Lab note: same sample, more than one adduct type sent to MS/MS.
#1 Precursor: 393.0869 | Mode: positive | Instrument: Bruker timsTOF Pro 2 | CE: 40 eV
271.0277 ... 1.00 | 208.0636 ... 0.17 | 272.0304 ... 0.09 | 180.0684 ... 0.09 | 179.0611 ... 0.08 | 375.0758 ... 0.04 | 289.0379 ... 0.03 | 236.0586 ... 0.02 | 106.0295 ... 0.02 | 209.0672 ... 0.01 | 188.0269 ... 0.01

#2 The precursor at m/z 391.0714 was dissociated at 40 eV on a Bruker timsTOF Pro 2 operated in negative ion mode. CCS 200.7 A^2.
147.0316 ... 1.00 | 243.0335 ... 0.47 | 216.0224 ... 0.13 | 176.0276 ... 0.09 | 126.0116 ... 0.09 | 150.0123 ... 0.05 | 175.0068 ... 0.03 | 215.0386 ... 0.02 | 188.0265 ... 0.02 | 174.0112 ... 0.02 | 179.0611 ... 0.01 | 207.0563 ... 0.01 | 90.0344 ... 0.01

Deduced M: 392.0796 from 393.0869 as [M+H]+; 392.0787 from 391.0714 as [M-H]-.
1. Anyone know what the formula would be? C19H13ClN6O2
2. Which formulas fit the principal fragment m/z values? from the [M-H]- precursor, 243.0335 C13H8ClN2O-; 175.0068 C9H4ClN2-; 147.0316 C6H3N4O-
3. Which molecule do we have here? 1-(3-chlorophenyl)-N-(4-cyano-3-methyl-1H-pyrazol-5-yl)-5-(furan-2-yl)-1H-pyrazole-3-carboxamide
4. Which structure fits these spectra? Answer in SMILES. c1(-n2nc(C(=O)Nc3[nH]nc(C)c3C#N)cc2-c2ccco2)cccc(Cl)c1
